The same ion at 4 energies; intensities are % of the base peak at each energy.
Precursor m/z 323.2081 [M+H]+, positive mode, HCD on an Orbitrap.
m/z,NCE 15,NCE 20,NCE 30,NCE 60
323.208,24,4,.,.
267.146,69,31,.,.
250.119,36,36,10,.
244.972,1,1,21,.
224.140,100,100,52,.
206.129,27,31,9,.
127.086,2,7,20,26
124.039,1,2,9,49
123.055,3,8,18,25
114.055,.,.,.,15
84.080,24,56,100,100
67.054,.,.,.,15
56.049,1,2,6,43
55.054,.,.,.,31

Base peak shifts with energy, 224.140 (C11H18N3O2+) first, then 84.080 (C5H10N+) at the top of the ramp.
Question: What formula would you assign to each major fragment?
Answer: 267.146 C12H19N4O3+; 250.119 C12H16N3O3+; 224.140 C11H18N3O2+; 206.129 C11H16N3O+; 127.086 C6H11N2O+; 124.039 C6H6NO2+; 123.055 C6H7N2O+; 84.080 C5H10N+
Question: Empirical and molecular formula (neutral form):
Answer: C16H26N4O3
Question: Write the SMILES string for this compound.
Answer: Cc1cc(CC(=O)NC2CCN(C(=O)NC(C)(C)C)CC2)no1
